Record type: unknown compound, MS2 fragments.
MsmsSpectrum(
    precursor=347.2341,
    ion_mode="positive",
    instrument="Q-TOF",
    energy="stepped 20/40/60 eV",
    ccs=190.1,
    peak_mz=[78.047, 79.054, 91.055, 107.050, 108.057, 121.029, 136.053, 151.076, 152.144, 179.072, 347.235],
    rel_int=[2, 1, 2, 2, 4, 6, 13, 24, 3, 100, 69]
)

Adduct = [M+H]+
Fragments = 179.072 C10H11O3+; 151.076 C9H11O2+; 136.053 C8H8O2+
Formula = C20H30N2O3
Rdbe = 7
Groups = amide, methoxy, tertiary amine, benzene ring, piperidine
Name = N-(1-cyclopentylpiperidin-4-yl)-4,5-dimethoxy-2-methylbenzamide
Smiles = COc1cc(C)c(C(=O)NC2CCN(C3CCCC3)CC2)cc1OC
